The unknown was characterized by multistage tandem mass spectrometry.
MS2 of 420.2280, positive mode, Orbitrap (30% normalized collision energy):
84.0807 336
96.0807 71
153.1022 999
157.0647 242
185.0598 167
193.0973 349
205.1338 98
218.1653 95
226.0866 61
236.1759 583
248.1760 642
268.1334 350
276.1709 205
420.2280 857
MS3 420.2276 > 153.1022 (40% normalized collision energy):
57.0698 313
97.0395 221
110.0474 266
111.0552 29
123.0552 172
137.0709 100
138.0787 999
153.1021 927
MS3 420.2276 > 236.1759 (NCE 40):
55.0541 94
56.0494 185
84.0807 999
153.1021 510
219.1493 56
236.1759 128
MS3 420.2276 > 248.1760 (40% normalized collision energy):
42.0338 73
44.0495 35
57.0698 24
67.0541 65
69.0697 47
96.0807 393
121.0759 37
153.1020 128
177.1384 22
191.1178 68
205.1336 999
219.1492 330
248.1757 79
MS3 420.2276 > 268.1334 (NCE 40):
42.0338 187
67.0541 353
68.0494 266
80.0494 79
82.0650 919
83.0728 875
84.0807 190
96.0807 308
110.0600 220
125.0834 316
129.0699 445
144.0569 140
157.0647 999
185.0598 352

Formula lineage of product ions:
C25H30N3O3+ -(C17H17NO2)-> C8H13N2O+
C25H30N3O3+ -(C12H8O2)-> C13H22N3O+
C25H30N3O3+ -(C11H8O2)-> C14H22N3O+
C25H30N3O3+ -(C8H12N2O)-> C17H18NO2+
ADDUCT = [M+H]+
FORMULA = C25H29N3O3
SMILES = c12ccccc1cc(OCC(=O)N1CCC(n3nc(C(C)(C)C)ccc3=O)CC1)cc2
